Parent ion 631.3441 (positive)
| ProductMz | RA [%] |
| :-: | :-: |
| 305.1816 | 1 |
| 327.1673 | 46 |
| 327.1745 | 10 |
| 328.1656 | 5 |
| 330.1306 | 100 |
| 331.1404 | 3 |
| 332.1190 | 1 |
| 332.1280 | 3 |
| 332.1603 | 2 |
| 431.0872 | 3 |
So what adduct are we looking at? [2M+Na]+. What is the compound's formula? C17H24N2O3. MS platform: Bruker timsTOF Pro 2. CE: 20 eV. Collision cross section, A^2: 243.6.
